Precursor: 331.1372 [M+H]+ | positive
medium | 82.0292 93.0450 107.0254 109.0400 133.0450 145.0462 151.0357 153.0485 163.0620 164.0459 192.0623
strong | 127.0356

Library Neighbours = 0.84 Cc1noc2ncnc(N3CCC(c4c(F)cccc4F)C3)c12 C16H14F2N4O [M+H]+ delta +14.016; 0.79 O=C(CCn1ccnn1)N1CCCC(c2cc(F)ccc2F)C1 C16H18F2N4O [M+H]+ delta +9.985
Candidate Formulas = C13H28Cl2N2OS (0.0 ppm), C17H16F2N4O (+2.1 ppm), C15H22O8 (-4.7 ppm), C13H22ClF3N2O2 (-6.9 ppm), C13H27ClO5S (+9.5 ppm); 57 CHNOPSFCl formulas within 10 ppm
Formula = C17H16F2N4O
Fragments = 163.0620 C7H7N4O+; 151.0357 C9H5F2+; 133.0450 C9H6F+; 127.0356 C7H5F2+
Smiles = c12c(C)noc1ncnc2N1CCCC(c2cc(F)ccc2F)C1
Instrument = Bruker timsTOF Pro 2
Collision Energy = 60 eV
Ccs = 172.1
